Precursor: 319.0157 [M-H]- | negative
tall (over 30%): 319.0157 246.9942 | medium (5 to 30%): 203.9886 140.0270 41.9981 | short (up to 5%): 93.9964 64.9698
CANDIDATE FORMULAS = C11H13ClN2O5S (-1.2 ppm), C13H9F4O3P (+1.4 ppm), C10H11ClFN4O3P (-3.6 ppm); 54 CHNOPSFCl formulas within 5 ppm
FORMULA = C11H13ClN2O5S
SMILES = CN(CCC(=O)O)S(=O)(=O)c1cc(Cl)cc(C(N)=O)c1
NAME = 3-(N-methyl-3-carbamoyl-5-chlorobenzenesulfonamido)propanoic acid
INSTRUMENT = Orbitrap ID-X
COLLISION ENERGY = stepped or merged NCE 20/30/60
